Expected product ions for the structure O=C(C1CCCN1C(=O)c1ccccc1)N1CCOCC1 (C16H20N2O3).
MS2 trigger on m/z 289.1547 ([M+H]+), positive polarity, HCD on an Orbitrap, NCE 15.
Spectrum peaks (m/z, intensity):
tall, >30%: 174.0915, 202.0865 | medium, 5-30%: 105.0337
